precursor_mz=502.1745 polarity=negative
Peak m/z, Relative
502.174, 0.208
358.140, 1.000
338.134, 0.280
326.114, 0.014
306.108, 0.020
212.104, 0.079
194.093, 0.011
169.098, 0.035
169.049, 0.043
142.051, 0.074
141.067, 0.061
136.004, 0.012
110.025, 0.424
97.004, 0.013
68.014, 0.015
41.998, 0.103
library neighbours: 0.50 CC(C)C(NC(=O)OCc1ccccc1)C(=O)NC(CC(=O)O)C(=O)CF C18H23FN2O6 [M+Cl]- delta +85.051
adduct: [M+Cl]-
formula: C22H30FN3O7
diagnostic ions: 41.998 = cyanate
rdbe: 9
class: Hybrid peptides
smiles: COC(=O)CC(NC(=O)C(C)NC(=O)C(NC(=O)OCc1ccccc1)C(C)C)C(=O)CF
instrument: Orbitrap ID-X, MSn scans merged into one pseudo-MS2
collision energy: stepped or merged NCE 15/20/40/60
